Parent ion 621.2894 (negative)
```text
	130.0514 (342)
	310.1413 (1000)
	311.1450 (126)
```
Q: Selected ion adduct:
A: [2M-H]-
Q: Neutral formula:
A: C14H21N3O5
Q: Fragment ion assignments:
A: 310.1413 C14H20N3O5-, 130.0514 C5H8NO3-
Q: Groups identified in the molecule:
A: carboxylic acid, amide, morpholine
Q: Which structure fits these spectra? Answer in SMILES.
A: CC(C)(C)c1noc(CCC(=O)N2CCOC(C(=O)O)C2)n1
Q: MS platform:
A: Bruker timsTOF Pro 2
Q: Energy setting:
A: 20/40/60 eV combined
Q: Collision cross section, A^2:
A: 248.6
